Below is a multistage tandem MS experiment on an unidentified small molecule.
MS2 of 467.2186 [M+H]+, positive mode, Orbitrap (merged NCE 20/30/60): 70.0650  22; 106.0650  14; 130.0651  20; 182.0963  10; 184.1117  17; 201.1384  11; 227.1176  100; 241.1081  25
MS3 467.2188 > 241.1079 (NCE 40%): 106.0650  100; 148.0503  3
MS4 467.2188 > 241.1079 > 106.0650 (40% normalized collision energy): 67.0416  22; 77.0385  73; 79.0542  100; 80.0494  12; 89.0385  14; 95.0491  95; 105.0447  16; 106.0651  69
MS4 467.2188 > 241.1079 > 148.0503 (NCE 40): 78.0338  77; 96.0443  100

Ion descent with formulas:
C27H27N6O2+ -(C14H14N2O)-> C13H13N4O+ -(C6H5N3O)-> C7H8N+
C27H27N6O2+ -(C14H14N2O)-> C13H13N4O+ -(C6H7N)-> C7H6N3O+
- Provide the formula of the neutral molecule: C27H26N6O2
- Tentative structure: O=C(Nc1cccc(Cn2nc3ccccn3c2=O)c1)N1CCCC(c2cc3ccccc3[nH]2)C1
